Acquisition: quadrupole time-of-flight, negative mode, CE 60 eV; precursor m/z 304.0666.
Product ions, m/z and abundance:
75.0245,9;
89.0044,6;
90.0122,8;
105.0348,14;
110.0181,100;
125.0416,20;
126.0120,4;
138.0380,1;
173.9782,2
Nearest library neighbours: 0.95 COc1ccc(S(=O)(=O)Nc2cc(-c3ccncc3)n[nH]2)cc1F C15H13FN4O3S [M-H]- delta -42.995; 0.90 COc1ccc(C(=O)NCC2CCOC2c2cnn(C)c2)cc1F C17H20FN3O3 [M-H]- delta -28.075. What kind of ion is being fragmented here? [M-H]-. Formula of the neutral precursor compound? C12H16FNO5S. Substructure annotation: carboxylic acid, methoxy, sulfonamide, benzene ring, aryl fluoride. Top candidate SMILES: CCCN(CC(=O)O)S(=O)(=O)c1ccc(OC)c(F)c1.
